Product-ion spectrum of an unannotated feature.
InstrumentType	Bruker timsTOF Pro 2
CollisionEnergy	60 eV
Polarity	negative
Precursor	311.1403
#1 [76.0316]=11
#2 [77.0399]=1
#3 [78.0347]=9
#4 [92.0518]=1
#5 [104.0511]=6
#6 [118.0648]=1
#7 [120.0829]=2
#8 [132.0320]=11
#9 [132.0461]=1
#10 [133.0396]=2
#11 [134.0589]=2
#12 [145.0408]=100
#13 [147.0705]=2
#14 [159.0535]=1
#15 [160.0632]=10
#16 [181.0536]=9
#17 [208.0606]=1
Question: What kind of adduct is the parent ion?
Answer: [M-H]-
Question: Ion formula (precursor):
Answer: C18H19N2O3-
Question: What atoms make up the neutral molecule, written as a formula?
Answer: C18H20N2O3
Question: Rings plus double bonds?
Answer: 10
Question: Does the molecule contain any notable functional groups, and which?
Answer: carboxylic acid, amide, benzene ring, pyridine
Question: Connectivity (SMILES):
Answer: CCC(c1ccncc1)N(CC)C(=O)c1cccc(C(=O)O)c1
